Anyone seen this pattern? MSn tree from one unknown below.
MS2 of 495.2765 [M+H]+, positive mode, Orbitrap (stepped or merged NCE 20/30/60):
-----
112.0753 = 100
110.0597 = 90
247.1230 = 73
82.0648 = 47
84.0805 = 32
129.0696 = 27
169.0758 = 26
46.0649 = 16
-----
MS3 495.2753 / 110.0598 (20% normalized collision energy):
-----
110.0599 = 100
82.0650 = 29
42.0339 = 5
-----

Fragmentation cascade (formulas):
C31H35N4O2+, minus C25H27N3O gives C6H8NO+
Neutral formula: C31H34N4O2. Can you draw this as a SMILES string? CCC(=C(c1ccc(OCCNCC=CC(=O)N(C)C)cc1)c1ccc2[nH]ncc2c1)c1ccccc1.
